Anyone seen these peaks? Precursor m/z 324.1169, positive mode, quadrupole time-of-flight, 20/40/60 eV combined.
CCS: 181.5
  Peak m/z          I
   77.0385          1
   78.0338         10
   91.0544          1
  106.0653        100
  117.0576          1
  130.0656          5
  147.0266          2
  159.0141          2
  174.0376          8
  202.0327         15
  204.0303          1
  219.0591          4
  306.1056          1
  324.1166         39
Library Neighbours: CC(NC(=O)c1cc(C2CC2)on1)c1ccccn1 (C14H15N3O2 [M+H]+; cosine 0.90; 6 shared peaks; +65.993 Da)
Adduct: [M+H]+
Neutral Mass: 323.1092
Candidate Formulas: C18H17N3OS (+1.2 ppm), C16H19FNO3P (+3.0 ppm), C23H14FN (-4.3 ppm), C10H15F6N3O2 (+8.6 ppm); 52 CHNOPSFCl formulas within 10 ppm
Formula: C18H17N3OS
Groups: amide, benzene ring, pyridine, thiazole
Smiles: Cc1ccc(-c2nc(C(=O)NCCc3ccccn3)cs2)cc1
